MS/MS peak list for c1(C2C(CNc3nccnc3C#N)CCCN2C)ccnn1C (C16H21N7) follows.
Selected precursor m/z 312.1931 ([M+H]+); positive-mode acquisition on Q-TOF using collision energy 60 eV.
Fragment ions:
abundant at m/z 95.0622	110.0974	133.0519.
less abundant at m/z 79.0304	96.0818	94.0661	119.0612	133.0770	106.0422	109.0770	121.0774	149.1079.
